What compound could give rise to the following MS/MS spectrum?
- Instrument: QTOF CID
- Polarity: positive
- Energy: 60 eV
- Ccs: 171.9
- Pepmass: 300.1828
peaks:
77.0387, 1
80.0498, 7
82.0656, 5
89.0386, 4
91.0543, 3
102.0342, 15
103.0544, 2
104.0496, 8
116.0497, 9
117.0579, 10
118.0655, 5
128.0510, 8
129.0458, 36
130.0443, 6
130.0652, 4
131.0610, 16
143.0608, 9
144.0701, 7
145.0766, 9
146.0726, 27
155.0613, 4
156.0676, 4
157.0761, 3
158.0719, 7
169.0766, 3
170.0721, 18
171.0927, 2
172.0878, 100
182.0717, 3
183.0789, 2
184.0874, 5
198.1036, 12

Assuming [M+H]+, what neutral mass results? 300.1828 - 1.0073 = 299.1755 Da.
Accurate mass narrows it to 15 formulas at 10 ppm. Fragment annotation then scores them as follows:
C13H22FN5O2 -0.8 ppm, 38%
C14H26N3O2P -2.5 ppm, 16%
C16H21N5O +3.1 ppm, 98%
C8H25N7O3S +5.2 ppm, 49%
Formula C16H21N5O matches the most product ion signal (+3.1 ppm, 9 rings plus double bonds).
The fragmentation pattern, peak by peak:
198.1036 C12H12N3+, loss of C4H10N2O
172.0878 C10H10N3+, loss of C6H12N2O
170.0721 C10H8N3+, loss of C6H14N2O
146.0726 C8H8N3+, loss of C8H14N2O
143.0608 C9H7N2+, loss of C7H15N3O
131.0610 C8H7N2+, loss of C8H15N3O
129.0458 C8H5N2+, loss of C8H17N3O
It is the C16H21N5O compound drawn as CNC(=O)CCN1CCN(c2nncc3ccccc23)CC1.
